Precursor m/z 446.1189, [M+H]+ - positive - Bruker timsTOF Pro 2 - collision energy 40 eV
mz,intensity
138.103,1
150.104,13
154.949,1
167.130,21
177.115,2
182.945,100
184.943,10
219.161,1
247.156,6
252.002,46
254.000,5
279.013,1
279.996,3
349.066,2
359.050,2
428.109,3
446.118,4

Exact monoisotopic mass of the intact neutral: 445.1113
Proposed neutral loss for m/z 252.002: C9H14N4O
So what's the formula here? C20H24BrN5O2
Rings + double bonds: 11
Identified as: 1-(4-bromobenzoyl)-N-({5H,6H,7H,8H,9H-[1,2,4]triazolo[4,3-a]azepin-3-yl}methyl)pyrrolidine-2-carboxamide
SMILES: O=C(NCc1nnc2n1CCCCC2)C1CCCN1C(=O)c1ccc(Br)cc1
